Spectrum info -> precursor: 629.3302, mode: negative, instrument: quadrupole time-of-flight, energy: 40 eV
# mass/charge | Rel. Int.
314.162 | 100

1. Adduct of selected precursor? [2M-H]-
2. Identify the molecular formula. C16H21N5O2
3. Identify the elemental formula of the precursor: C32H41N10O4-
